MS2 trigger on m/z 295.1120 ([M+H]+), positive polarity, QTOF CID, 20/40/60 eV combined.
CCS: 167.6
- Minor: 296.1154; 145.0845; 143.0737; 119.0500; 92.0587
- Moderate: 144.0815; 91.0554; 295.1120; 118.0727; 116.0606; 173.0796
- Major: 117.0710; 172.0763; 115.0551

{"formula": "C14H18N2O3S", "smiles": "CCCS(=O)(=O)NCc1coc(-c2ccc(C)cc2)n1"}
